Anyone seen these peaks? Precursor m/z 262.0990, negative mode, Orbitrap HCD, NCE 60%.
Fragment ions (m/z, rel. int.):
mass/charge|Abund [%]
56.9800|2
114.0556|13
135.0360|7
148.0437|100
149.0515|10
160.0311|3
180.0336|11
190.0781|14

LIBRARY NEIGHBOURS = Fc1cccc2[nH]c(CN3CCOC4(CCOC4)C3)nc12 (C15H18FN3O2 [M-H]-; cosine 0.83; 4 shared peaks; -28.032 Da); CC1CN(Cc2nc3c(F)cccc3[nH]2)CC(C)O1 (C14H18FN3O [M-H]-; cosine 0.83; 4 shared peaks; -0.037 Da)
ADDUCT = [M-H]-
CANDIDATE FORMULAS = C10H18ClF4N (-0.4 ppm), C8H15ClFN7 (+0.5 ppm), C8H14F5N3O (+2.2 ppm), C13H14FN3O2 (-2.8 ppm), C14H18NO2P (-4.7 ppm); 8 CHNOPSFCl formulas within 5 ppm
FORMULA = C13H14FN3O2
RDBE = 8
GROUPS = carboxylic acid; tertiary amine; benzene ring; pyrrolidine; imidazole; aryl fluoride
SMILES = O=C(O)C1CCCN1Cc1nc2c(F)cccc2[nH]1
